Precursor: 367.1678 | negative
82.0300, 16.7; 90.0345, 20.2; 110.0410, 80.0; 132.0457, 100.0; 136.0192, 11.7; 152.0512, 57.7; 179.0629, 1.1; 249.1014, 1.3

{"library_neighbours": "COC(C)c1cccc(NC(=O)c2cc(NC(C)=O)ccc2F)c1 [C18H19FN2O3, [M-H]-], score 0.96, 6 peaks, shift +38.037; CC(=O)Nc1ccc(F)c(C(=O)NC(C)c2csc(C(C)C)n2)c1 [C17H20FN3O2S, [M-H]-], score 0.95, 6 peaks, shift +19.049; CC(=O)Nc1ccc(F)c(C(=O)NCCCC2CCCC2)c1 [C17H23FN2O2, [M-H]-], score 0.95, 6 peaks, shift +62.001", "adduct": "[M+HCOO]-", "formula": "C17H23FN2O3", "precursor_ion": "C18H24FN2O5-", "smiles": "COC1(C)CC(NC(=O)c2cc(NC(C)=O)ccc2F)C1(C)C", "instrument": "Bruker timsTOF Pro 2", "collision_energy": "60 eV", "ccs": "187.6"}
